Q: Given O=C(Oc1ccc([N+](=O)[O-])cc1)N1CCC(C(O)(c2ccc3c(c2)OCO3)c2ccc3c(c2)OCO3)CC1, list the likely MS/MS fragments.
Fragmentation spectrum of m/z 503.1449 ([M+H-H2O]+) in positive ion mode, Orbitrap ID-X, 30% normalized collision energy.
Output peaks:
BIG PEAKS (> 30 %): 135.0439 [C8H7O2+], 199.0756 [C13H11O2+]. MID-SIZE PEAKS (5–30 %): 140.0340 [C6H6NO3+], 149.0597 [C9H9O2+], 161.0596 [C10H9O2+], 169.0651 [C12H9O+], 173.0598 [C11H9O2+], 242.0816 [C14H12NO3+], 295.0970 [C18H15O4+], 321.1132 [C20H17O4+]. SMALL PEAKS (≤ 5 %): 187.0758 [C12H11O2+], 263.1062 [C18H15O2+].
